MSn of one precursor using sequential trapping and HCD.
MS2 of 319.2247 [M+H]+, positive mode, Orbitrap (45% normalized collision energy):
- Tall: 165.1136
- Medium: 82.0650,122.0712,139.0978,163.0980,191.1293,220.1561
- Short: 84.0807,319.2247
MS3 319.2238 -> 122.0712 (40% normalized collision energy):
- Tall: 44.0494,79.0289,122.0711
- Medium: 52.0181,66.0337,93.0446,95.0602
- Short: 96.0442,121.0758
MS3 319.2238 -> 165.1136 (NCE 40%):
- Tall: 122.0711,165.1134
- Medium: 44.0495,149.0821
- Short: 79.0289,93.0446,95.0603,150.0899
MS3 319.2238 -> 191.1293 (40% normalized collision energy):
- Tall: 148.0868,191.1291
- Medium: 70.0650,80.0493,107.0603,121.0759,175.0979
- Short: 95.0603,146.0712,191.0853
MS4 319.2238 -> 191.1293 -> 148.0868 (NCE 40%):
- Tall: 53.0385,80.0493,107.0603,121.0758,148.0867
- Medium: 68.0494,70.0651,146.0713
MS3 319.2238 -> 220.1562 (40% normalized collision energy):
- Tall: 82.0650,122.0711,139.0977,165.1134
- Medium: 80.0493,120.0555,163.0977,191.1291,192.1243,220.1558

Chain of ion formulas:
C16H27N6O+ -(C10H19N3O)-> C6H8N3+
C16H27N6O+ -(C8H14N2O)-> C8H13N4+
C16H27N6O+ -(C6H12N2O)-> C10H15N4+ -(C2H5N)-> C8H10N3+
C16H27N6O+ -(C5H9NO)-> C11H18N5+
Give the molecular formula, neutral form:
C16H26N6O
Proposed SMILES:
N1(c2ccc(N(C)C)nn2)CCN(CC(=O)N2CCCC2)CC1
